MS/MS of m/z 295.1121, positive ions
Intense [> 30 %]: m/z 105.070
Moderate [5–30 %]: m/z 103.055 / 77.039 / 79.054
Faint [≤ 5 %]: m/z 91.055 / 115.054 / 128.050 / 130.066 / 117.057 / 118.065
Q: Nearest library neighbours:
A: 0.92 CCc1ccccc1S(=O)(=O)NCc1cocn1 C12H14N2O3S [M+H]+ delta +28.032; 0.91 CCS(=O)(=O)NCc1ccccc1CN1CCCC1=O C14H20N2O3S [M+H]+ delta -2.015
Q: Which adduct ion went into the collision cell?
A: [M+H]+
Q: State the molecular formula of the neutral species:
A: C14H18N2O3S
Q: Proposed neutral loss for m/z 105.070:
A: C6H10N2O3S
Q: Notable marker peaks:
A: 91.055 = benzyl/tropylium, 77.039 = phenyl
Q: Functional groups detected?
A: methoxy; benzene ring
Q: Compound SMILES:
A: COCCS(=O)Cc1noc(Cc2ccccc2C)n1
Q: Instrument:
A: Bruker timsTOF Pro 2
Q: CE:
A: 60 eV
Q: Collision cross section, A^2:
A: 163.4
